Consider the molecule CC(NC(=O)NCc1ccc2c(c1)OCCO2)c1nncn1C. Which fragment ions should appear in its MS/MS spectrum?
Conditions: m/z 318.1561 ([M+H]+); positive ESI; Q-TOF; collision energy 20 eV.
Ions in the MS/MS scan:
318.1557   0.12, 153.0777   0.72, 149.0603   0.93, 127.0985   1.00, 110.0721   0.06, 84.0557   0.42
